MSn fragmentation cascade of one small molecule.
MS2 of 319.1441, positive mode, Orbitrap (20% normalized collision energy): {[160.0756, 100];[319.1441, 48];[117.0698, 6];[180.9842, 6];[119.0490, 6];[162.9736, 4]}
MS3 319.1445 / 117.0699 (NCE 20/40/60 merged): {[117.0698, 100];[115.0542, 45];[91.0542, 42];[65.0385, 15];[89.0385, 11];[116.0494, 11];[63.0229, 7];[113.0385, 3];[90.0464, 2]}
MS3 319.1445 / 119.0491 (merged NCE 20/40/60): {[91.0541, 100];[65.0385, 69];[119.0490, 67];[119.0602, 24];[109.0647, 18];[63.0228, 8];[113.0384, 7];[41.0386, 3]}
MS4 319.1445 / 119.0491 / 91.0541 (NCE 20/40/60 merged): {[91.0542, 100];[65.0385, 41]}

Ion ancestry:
C20H19N2O2+, minus C11H10N2O2 gives C9H9+
Adduct	[M+H]+
Formula	C20H18N2O2
Smiles	Cc1ccc(-c2cc(C(=O)N3CCc4ccccc4C3)no2)cc1
